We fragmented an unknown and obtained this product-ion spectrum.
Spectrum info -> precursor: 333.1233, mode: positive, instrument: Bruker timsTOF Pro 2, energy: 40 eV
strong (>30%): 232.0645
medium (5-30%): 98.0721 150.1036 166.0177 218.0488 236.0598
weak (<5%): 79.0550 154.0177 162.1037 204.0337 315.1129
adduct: [M+H]+
neutral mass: 332.1152
precursor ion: C15H18ClN6O+
formula: C15H17ClN6O
smiles: Cn1cnnc1CC1(O)CCCN(c2ncc(C#N)cc2Cl)C1
name: 5-chloro-6-{3-hydroxy-3-[(4-methyl-4H-1,2,4-triazol-3-yl)methyl]piperidin-1-yl}pyridine-3-carbonitrile
